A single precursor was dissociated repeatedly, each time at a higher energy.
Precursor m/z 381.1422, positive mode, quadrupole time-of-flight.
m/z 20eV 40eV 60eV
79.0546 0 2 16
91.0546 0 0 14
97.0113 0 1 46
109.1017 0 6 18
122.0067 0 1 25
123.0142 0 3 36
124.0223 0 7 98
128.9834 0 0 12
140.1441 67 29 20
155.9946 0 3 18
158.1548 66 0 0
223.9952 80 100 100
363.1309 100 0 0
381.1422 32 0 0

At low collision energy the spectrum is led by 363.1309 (C17H23N4OS2+); at high energy, 223.9952 (C8H6N3OS2+) takes over.
So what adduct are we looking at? [M+H]+. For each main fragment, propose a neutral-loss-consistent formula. 363.1309 C17H23N4OS2+; 223.9952 C8H6N3OS2+; 158.1548 C9H20NO+; 140.1441 C9H18N+; 109.1017 C8H13+; 97.0113 C5H5S+; 79.0546 C6H7+. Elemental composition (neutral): C17H24N4O2S2. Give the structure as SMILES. Cc1ccsc1-c1nsc(NC(=O)N(C)CC2(O)CCCCCC2)n1.
